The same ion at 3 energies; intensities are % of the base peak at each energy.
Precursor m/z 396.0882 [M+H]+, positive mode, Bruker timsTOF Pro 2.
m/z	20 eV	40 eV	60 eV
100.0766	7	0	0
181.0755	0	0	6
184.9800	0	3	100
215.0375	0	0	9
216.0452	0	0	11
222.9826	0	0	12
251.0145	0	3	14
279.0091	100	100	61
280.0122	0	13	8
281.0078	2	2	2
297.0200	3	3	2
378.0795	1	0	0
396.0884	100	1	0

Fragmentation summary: 279.0091 C13H9Cl2N2O+, 251.0145 C12H9Cl2N2+, 222.9826 C10H5Cl2N2+
MolecularFormula: C18H19Cl2N3O3
SMILES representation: C(=O)(c1nn(-c2ccc(Cl)cc2Cl)c2c1CCC2)N(C)C1COCC1O
